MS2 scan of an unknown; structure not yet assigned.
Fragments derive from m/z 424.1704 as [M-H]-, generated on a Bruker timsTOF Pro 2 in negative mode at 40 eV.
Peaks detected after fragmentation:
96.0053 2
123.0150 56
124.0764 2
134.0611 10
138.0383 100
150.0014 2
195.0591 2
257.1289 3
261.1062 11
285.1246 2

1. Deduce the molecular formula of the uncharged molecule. C23H27N3O3S
2. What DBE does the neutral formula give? 12
3. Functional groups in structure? amide, tertiary amine, thioether, benzene ring, piperidine
4. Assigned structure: CSc1cccc(NC(=O)CN2CCCCC2C(=O)Nc2ccc3c(c2)CCO3)c1
